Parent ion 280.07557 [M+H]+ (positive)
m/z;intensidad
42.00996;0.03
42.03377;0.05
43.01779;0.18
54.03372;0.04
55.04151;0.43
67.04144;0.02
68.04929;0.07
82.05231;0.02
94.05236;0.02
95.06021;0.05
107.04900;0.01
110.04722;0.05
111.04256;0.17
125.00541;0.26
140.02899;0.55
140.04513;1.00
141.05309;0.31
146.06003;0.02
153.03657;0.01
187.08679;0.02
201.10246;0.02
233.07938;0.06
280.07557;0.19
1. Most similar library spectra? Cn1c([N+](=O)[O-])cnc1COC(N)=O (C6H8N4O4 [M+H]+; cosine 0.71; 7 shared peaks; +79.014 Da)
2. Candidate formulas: C7H16F2NO6P (-0.1 ppm), C6H12F3N3O6 (+1.7 ppm), C12H13N3O3S (+1.9 ppm), C9H14FN3O4S (-2.2 ppm), C8H17F3NO2PS (+4.7 ppm); 23 CHNOPSFCl formulas within 5 ppm
3. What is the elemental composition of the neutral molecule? C12H13N3O3S
4. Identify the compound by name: Fexinidazole
5. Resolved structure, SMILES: CSc1ccc(OCc2ncc([N+](=O)[O-])n2C)cc1
6. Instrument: Orbitrap ID-X
7. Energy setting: NCE 20/30/60 merged
